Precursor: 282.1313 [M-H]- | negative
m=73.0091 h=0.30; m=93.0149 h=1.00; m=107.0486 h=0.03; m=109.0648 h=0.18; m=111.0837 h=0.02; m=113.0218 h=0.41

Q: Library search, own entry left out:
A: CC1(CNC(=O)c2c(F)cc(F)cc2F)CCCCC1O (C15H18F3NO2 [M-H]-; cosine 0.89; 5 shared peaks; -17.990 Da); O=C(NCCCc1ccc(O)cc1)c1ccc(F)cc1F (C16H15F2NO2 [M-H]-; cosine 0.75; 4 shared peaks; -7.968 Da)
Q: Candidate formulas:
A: C15H19F2NO2 (+0.7 ppm), C8H19F2N7S (-1.7 ppm), C12H26ClNO2S (+4.6 ppm), C10H22FN3O3S (+7.0 ppm), C21H17N (+8.7 ppm); 18 CHNOPSFCl formulas within 10 ppm
Q: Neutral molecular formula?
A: C15H19F2NO2
Q: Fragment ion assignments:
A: 113.0218 C6H3F2-; 109.0648 C7H9O-; 93.0149 C6H2F-
Q: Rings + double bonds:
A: 6
Q: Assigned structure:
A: CC1(CNC(=O)c2cccc(F)c2F)CCCCC1O
Q: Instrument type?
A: Bruker timsTOF Pro 2
Q: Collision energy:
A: 60 eV
Q: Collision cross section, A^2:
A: 165.7
